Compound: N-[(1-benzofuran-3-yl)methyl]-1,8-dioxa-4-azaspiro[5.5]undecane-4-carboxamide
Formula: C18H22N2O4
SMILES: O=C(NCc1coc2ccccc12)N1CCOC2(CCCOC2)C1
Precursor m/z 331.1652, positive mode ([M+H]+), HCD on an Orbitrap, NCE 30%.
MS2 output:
213.1236;0.11
202.1074;0.53
184.0969;0.10
158.1175;0.73
131.0491;0.66
114.0914;0.18
97.0648;0.56
74.0600;1.00
